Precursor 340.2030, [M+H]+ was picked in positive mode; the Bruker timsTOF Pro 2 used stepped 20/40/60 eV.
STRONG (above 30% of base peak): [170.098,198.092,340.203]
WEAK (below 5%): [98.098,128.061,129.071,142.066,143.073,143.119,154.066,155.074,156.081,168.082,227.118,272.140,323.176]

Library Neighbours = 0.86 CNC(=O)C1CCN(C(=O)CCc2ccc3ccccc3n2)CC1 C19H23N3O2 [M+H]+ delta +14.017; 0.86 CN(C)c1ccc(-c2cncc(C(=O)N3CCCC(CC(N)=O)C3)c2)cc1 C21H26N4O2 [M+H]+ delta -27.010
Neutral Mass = 339.1947
Candidate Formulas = C14H31Cl2N5 (+0.2 ppm), C17H26FN3O3 (-0.3 ppm), C20H25N3O2 (+3.1 ppm), C14H27F2N3O4 (-3.7 ppm), C13H30FN5S2 (+9.0 ppm); 27 CHNOPSFCl formulas within 10 ppm
Formula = C20H25N3O2
Fragments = 227.118 C14H15N2O+; 198.092 C13H12NO+; 170.098 C12H12N+; 156.081 C11H10N+; 155.074 C11H9N+
Groups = amide; benzene ring; pyridine
Smiles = Cc1nc2ccccc2c(C)c1CC(=O)N(CC(N)=O)C1CCCC1
